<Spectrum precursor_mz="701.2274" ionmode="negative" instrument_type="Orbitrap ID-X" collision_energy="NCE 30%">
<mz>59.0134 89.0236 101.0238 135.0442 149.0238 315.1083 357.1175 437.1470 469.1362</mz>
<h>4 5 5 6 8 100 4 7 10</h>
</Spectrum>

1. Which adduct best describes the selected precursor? [M-H]-
2. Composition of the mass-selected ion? C31H41O18-
3. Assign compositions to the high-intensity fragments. 357.1175 C16H21O9-, 315.1083 C14H19O8-, 149.0238 C8H5O3-, 135.0442 C8H7O2-, 101.0238 C4H5O3-, 89.0236 C3H5O3-, 59.0134 C2H3O2-
4. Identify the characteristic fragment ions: 59.0134 = acetate or sugar cross-ring ion
5. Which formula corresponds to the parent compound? C31H42O18
6. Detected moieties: ester, phenol, alcohol, methoxy, glycoside, benzene ring
7. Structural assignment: CC=C1C(OC2OC(CO)C(O)C(O)C2O)OC=C(C(=O)OC)C1CC(=O)OCC1OC(OCCc2ccc(O)c(O)c2)C(O)C(O)C1O
8. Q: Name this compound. Neonuezhenide
